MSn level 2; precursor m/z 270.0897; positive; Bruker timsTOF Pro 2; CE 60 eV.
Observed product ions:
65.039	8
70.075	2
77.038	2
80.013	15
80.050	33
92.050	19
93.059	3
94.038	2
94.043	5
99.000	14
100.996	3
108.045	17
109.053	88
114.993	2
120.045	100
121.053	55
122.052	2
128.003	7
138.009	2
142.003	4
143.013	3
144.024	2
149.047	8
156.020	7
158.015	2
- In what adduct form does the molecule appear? [M+H]+
- MolecularFormula: C13H16ClNO3
- Common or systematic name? N-[3-chloro-4-(cyclopentyloxy)phenyl]-2-hydroxyacetamide
- Annotated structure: O=C(CO)Nc1ccc(OC2CCCC2)c(Cl)c1
